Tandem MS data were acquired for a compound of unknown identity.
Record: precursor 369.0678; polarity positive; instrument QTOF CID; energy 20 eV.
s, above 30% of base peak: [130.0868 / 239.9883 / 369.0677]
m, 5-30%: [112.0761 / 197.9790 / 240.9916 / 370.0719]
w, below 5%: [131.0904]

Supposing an [M+H]+ ion, M works out to 369.0678 - 1.0073 = 368.0605 Da.
formula_candidates=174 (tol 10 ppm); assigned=C16H17ClN2O4S; error=+2.1 ppm; rdbe=9
Annotated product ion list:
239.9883 C10H7ClNO2S+, loss of C6H11NO2
197.9790 C8H5ClNOS+, loss of C8H13NO3
130.0868 C6H12NO2+, loss of C10H6ClNO2S
112.0761 C6H10NO+, loss of C10H8ClNO3S
Observed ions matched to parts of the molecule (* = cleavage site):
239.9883 *C(=O)CC1Sc2ccc(Cl)cc2NC1=O
197.9790 *C1Sc2ccc(Cl)cc2NC1=O
130.0868 *N1CCCC(C(=O)O)C1
Result: 1-[2-(6-chloro-3-oxo-3,4-dihydro-2H-1,4-benzothiazin-2-yl)acetyl]piperidine-3-carboxylic acid | C16H17ClN2O4S | O=C(O)C1CCCN(C(=O)CC2Sc3ccc(Cl)cc3NC2=O)C1
Other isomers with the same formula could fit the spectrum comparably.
